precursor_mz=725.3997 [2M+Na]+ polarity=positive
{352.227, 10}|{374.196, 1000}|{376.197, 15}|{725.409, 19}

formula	C20H25N5O
instrument	Bruker timsTOF Pro 2
collision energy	20 eV
ccs	269.1
